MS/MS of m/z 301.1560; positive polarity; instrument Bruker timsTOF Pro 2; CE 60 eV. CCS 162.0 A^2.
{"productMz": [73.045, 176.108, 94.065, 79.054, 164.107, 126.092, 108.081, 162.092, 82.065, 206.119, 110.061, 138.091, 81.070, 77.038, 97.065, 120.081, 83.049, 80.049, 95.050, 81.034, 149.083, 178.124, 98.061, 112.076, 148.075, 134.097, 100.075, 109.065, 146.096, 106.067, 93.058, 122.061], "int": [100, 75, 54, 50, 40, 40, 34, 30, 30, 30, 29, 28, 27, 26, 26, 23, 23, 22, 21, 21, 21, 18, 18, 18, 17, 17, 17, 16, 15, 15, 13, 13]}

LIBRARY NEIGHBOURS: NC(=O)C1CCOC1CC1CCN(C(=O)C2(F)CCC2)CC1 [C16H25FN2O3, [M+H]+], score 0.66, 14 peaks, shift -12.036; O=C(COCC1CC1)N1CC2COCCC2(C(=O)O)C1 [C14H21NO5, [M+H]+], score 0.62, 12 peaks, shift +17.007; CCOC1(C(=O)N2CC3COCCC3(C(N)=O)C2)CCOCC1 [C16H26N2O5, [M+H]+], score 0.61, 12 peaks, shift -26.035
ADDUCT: [M+H]+
CANDIDATE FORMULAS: C14H21FN2O4 (+0.6 ppm), C9H22ClFN6O2 (+3.5 ppm), C11H21N6O2P (+7.9 ppm), C22H20O (-9.0 ppm); 32 CHNOPSFCl formulas within 10 ppm
FORMULA: C14H21FN2O4
RDBE: 5
SMILES: NC(=O)C12CCOCC1CN(C(=O)C1(F)CCOCC1)C2
NAME: (3aR,7aR)-2-(4-fluorooxane-4-carbonyl)-octahydropyrano[3,4-c]pyrrole-7a-carboxamide
